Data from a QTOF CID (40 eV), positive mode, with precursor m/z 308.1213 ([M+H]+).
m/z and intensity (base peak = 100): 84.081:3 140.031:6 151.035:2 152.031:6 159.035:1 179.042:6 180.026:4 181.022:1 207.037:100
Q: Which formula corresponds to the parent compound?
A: C15H15F2N3O2
Q: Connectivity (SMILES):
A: O=C(c1cnn(-c2ccc(F)cc2F)c1)N1CCCC1CO
